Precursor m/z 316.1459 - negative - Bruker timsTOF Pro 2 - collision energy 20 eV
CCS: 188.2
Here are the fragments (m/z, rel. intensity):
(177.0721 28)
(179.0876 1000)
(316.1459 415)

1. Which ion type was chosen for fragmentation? [M-H]-
2. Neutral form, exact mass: 317.1540
3. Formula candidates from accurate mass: C10H17F2N9O (+2.4 ppm), C17H20FN3O2 (-2.5 ppm), C12H23N5O3S (+3.2 ppm), C9H22ClF2N7O (-3.4 ppm), C13H24N3O4P (+8.6 ppm); 29 CHNOPSFCl formulas within 10 ppm
4. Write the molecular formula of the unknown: C17H20FN3O2
5. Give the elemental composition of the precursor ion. C17H19FN3O2-
6. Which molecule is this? N-(1-ethyl-1H-pyrazol-4-yl)-4-(3-fluorophenyl)oxane-4-carboxamide
7. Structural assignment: c1ccc(C2(C(=O)Nc3cnn(CC)c3)CCOCC2)cc1F
